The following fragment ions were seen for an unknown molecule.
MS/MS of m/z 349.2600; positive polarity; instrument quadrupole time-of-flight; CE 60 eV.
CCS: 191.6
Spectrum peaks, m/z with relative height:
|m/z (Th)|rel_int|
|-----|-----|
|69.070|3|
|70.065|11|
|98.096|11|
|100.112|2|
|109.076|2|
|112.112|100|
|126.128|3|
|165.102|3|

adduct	[M+H]+
formula	C19H32N4O2
groups	amide, secondary amine, piperidine, pyrazole
smiles	C1CC(C)CCN1C(=O)C(C)NCC1CCOC1c1cnn(CC)c1
